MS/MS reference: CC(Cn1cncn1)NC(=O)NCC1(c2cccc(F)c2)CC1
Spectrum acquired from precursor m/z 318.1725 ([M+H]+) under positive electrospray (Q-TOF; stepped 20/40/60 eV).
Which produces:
#ProductMz	Intensity
101.039	3
101.072	32
109.046	24
121.046	7
127.099	14
129.070	3
134.053	4
147.061	2
149.077	18
153.078	3
249.140	100
318.173	3
